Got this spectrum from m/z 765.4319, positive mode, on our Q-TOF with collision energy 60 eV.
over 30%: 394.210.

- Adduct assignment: [2M+Na]+
- Provide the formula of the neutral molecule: C21H29N3O3
- PRECURSOR_FORMULA: C42H58N6NaO6+
- Unsaturation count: 9
